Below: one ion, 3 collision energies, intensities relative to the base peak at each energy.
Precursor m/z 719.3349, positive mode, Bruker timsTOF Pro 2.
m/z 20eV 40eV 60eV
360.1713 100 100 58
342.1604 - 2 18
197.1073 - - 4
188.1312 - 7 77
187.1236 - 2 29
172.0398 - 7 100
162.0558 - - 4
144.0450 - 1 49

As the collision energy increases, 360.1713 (C22H22N3O2+) gives way to 172.0398 (C10H6NO2+) as the dominant ion.
{"adduct": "[2M+H]+", "fragments": "360.1713 C22H22N3O2+; 342.1604 C22H20N3O+; 188.1312 C12H16N2+; 187.1236 C12H15N2+; 172.0398 C10H6NO2+; 144.0450 C9H6NO+", "formula": "C22H21N3O2", "smiles": "O=C(c1cc2ccccc2c(=O)[nH]1)N1CC2CCCCN2c2ccccc21"}
